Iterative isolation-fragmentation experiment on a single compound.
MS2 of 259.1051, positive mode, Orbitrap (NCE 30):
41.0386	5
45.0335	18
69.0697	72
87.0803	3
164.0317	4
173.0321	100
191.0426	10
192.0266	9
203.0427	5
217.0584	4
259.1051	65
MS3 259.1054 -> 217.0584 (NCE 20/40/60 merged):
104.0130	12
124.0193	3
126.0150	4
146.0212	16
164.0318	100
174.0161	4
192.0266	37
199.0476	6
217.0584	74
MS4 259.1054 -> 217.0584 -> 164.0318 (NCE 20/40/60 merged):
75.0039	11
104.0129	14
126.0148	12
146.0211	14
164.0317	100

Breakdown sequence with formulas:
C12H14F3N2O+ -(C3H6)-> C9H8F3N2O+
Adduct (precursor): [M+H]+. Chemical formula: C12H13F3N2O. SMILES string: CC(C)C1COC(c2ccc(C(F)(F)F)cn2)=N1.
